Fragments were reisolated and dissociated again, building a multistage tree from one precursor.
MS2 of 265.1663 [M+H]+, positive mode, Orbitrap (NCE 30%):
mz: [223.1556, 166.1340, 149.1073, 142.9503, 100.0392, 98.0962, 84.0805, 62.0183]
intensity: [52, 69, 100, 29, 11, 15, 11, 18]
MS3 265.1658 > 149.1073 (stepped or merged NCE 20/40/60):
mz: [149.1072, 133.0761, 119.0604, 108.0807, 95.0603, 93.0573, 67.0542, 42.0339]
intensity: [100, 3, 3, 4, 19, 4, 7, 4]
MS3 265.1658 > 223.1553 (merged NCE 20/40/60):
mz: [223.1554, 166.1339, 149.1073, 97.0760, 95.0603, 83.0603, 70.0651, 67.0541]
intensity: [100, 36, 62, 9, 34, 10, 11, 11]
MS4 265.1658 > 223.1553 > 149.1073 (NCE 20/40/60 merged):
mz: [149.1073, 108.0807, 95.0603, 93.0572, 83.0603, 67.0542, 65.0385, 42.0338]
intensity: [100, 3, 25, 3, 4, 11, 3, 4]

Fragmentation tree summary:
C13H21N4O2+ -(C4H8N2O2)-> C9H13N2+
C13H21N4O2+ -(C2H2O)-> C11H19N4O+ -(C2H6N2O)-> C9H13N2+
Q: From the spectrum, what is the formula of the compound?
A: C13H20N4O2
Q: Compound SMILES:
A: CC(=O)NCC(=O)N1CCCCC1c1ccnn1C
